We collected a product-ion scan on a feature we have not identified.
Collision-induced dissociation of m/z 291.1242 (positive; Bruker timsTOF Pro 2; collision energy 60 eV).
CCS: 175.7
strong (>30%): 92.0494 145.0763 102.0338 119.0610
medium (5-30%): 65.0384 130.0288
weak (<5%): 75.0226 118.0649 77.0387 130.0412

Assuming [M+H]+, what neutral mass results? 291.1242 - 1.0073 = 290.1169 Da.
Candidates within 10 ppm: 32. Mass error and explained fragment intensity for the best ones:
C17H14N4O +0.6 ppm, 100%
C14H15FN4O2 -3.4 ppm, 100%
C15H19N2O2P -5.1 ppm, 100%
C16H19ClN2O -5.7 ppm, 100%
C10H11FN10 +5.9 ppm, 100%
Fragment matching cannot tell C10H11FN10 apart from C17H14N4O; the correct formula is C17H14N4O (+0.6 ppm, RDBE 13).
MS2 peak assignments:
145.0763 C9H9N2+, loss of C8H6N2O
130.0288 C8H4NO+, loss of C9H11N3
119.0610 C7H7N2+, loss of C10H8N2O
118.0649 C8H8N+, loss of C9H7N3O
102.0338 C7H4N+, loss of C10H11N3O
92.0494 C6H6N+, loss of C11H9N3O
77.0387 C6H5+, loss of C11H10N4O; phenyl
75.0226 C6H3+, loss of C11H12N4O
Confirmed: CC(NC(=O)c1ccc(C#N)cc1)c1nc2ccccc2[nH]1 (C17H14N4O).
